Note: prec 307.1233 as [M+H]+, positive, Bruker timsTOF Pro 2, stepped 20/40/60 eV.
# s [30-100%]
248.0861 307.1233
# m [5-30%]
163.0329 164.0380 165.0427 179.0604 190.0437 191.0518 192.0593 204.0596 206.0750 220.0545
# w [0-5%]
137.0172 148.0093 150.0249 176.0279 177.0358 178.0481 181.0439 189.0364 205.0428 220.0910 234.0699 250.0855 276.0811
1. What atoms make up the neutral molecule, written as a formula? C14H18N4O2S
2. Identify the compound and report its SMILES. CCc1cc2c(N3CCOC(C(=O)NC)C3)ncnc2s1
